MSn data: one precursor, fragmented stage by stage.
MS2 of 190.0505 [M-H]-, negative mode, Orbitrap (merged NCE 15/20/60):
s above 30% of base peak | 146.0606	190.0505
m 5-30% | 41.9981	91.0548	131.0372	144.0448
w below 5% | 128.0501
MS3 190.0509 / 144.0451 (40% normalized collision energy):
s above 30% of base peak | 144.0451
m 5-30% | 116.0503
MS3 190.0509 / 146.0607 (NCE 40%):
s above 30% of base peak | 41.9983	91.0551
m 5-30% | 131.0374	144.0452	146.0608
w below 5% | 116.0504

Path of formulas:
C10H8NO3-, minus CH2O2 gives C9H6NO-
C10H8NO3-, minus CO2 gives C9H8NO-
Question: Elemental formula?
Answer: C10H9NO3
Question: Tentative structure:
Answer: c1cccc2c1CN(CC(=O)O)C2=O
